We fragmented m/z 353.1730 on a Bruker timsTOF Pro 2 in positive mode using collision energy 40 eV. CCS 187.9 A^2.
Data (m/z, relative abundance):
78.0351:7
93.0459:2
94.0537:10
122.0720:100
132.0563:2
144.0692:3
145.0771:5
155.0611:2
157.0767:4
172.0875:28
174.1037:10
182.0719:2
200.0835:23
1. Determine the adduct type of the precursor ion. [M+H]+
2. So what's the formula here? C18H20N6O2
3. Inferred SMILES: COC1(c2nc(-c3ccccn3)no2)CCN(Cc2ncccn2)CC1
